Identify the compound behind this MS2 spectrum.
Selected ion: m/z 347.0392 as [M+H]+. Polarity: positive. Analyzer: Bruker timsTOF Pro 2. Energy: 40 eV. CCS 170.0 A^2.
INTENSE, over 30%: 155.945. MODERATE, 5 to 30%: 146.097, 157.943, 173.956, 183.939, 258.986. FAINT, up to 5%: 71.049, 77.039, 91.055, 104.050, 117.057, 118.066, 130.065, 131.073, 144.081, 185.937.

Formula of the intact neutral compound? C16H15BrN2O2
Structure, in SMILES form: O=C(c1ccc(Br)cn1)N(c1ccccc1)C1CCOC1
